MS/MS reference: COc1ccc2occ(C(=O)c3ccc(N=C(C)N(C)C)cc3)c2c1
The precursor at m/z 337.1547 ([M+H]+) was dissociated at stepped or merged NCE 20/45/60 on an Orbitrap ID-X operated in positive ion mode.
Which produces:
[
165.070: 12.3%
180.057: 13.3%
195.081: 10.3% = C14H11O+
208.052: 21.5% = C14H8O2+
236.047: 10.7% = C15H8O3+
251.070: 23.2% = C16H11O3+
292.097: 80.4% = C18H14NO3+
337.154: 100.0% = C20H21N2O3+
]
